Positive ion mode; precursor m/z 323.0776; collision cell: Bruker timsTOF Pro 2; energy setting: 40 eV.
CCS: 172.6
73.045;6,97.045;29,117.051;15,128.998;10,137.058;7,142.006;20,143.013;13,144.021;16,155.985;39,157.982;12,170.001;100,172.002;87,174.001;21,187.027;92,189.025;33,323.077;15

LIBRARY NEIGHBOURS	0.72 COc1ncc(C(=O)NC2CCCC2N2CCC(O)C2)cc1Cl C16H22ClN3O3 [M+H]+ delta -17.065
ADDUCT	[M+H]+
NEUTRAL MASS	322.0696
CANDIDATE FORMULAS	C16H16ClFN2S (-1.1 ppm), C13H14ClF3N2O2 (+2.3 ppm), C10H20F2O5S2 (-5.3 ppm); 83 CHNOPSFCl formulas within 10 ppm
FORMULA	C13H14ClF3N2O2
PRECURSOR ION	C13H15ClF3N2O2+
FRAGMENTS	187.027 C7H8ClN2O2+; 170.001 C7H5ClNO2+; 155.985 C6H3ClNO2+; 142.006 C6H5ClNO+; 97.045 C6H6F+
SMILES	COc1ncc(C(=O)NC(C)(C2CC2)C(F)(F)F)cc1Cl
